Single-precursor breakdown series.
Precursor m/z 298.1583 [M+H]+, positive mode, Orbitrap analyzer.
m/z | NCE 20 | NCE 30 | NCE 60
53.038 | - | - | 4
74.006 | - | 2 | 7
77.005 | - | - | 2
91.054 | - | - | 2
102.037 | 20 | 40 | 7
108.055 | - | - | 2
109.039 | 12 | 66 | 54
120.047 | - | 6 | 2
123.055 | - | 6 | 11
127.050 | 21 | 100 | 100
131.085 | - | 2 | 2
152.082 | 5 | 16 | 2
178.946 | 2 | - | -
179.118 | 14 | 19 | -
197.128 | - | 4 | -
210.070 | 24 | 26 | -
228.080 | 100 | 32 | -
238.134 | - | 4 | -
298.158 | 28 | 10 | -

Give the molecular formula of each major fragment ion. 228.080 C9H14N3O2S+, 210.070 C9H12N3OS+, 179.118 C10H15N2O+, 152.082 C7H10N3O+, 109.039 C5H5N2O+, 102.037 C4H8NS+
Candidate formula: C14H23N3O2S
Enter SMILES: n1(C(CC)CC)nc(C)cc1C(=O)N1CC[S+]([O-])CC1
